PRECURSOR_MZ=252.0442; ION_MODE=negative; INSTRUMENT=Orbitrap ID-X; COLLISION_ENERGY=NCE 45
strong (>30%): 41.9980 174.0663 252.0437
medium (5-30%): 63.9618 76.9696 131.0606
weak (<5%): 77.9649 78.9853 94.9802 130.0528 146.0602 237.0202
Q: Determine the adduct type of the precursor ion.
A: [M-H]-
Q: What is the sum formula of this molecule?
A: C10H11N3O3S
Q: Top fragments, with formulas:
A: 174.0663 C9H8N3O-, 131.0606 C8H7N2-, 130.0528 C8H6N2-, 77.9649 NO2S-, 76.9696 CHO2S-, 63.9618 O2S-, 41.9980 CNO-
Q: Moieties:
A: amide; sulfonamide; benzene ring; pyrazole
Q: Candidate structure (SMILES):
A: Cc1[nH]nc2ccc(C(=O)NS(C)(=O)=O)cc12
